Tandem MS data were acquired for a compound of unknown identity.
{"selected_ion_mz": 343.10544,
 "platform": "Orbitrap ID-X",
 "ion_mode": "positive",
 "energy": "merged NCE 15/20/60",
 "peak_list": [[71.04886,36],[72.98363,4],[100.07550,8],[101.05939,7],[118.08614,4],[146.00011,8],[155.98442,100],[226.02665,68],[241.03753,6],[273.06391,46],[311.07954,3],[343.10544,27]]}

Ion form [M+H]+; neutral M computed as 343.10544 - 1.0073 = 342.0982.
Of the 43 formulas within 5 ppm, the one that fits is C15H19ClN2O5 (-0.3 ppm, RDBE 7).
Subformula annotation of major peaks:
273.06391 C11H14ClN2O4+, loss of C4H6O
241.03753 C10H10ClN2O3+, loss of C5H10O2
226.02665 C10H9ClNO3+, loss of C5H11NO2
155.98442 C6H3ClNO2+, loss of C9H17NO3
101.05939 C5H9O2+, loss of C10H11ClN2O3
100.07550 C5H10NO+, loss of C10H10ClNO4
71.04886 C4H7O+, loss of C11H13ClN2O4
Fragment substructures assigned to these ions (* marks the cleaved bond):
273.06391 *Oc1ncc(C(=O)NCCCC(=O)OC)cc1Cl
241.03753 *NC(=O)c1cnc(OC2CCOC2)c(Cl)c1
226.02665 *C(=O)c1cnc(OC2CCOC2)c(Cl)c1
155.98442 *Oc1ncc(C(*)=O)cc1Cl
With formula C15H19ClN2O5, the structure that explains the spectrum is COC(=O)CCCNC(=O)c1cnc(OC2CCOC2)c(Cl)c1.
